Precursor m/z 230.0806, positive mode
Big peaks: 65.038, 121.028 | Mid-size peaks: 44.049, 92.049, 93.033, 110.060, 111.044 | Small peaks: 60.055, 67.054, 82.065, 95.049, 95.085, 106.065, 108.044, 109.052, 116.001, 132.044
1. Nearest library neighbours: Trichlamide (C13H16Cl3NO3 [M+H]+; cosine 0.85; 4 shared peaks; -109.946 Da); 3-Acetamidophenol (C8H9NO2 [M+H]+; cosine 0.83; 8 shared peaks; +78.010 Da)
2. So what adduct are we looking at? [M+H]+
3. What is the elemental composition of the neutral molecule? C13H11NO3
4. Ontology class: Benzene and substituted derivatives / Anilides
5. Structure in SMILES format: O=C(Nc1ccc(O)cc1)c1ccccc1O
6. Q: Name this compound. osalmid
7. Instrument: Orbitrap ID-X
8. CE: NCE 60
